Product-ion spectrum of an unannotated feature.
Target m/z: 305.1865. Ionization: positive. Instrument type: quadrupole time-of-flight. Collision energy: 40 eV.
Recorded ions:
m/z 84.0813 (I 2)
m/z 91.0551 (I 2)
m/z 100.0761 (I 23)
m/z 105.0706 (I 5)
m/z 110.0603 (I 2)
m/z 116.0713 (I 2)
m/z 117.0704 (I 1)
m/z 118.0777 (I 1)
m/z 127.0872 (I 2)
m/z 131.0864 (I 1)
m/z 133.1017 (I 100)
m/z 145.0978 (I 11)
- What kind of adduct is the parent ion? [M+H]+
- Any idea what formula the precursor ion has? C17H25N2O3+
- Assign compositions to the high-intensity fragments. 145.0978 C6H13N2O2+; 133.1017 C10H13+; 105.0706 C8H9+; 100.0761 C5H10NO+
- Candidate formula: C17H24N2O3
- What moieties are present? amide, alcohol, benzene ring, piperidine
- What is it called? 3-hydroxy-1-[2-(2,4,6-trimethylphenyl)acetyl]piperidine-3-carboxamide
- Enter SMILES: c1(CC(=O)N2CCCC(O)(C(N)=O)C2)c(C)cc(C)cc1C
